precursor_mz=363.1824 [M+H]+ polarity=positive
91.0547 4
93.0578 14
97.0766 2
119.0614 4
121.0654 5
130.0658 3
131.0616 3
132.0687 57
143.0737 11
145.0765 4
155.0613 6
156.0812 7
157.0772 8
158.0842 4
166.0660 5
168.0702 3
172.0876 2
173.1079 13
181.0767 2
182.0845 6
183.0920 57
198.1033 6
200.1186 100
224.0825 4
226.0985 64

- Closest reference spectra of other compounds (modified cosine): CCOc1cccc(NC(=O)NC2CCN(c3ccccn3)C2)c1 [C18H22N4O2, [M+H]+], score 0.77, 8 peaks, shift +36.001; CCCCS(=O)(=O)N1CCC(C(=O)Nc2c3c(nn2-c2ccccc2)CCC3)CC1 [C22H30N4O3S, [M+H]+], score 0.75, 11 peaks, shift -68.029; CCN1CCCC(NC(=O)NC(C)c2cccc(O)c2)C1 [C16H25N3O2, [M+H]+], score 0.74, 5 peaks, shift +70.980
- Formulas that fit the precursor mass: C9H25F2N8O3P (-1.1 ppm), C21H22N4O2 (+2.3 ppm), C15H24F2N4O4 (-4.0 ppm), C13H27ClN8S (-4.6 ppm); 66 CHNOPSFCl formulas within 10 ppm
- What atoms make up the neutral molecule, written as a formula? C21H22N4O2
- Which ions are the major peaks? 226.0985 C13H12N3O+, 200.1186 C12H14N3+, 183.0920 C12H11N2+, 132.0687 C8H8N2+, 93.0578 C6H7N+
- Inferred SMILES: COc1ccccc1CNC(=O)Nc1c2c(nn1-c1ccccc1)CCC2
- Instrument: Bruker timsTOF Pro 2
- CE: 40 eV
- Collision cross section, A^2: 187.6
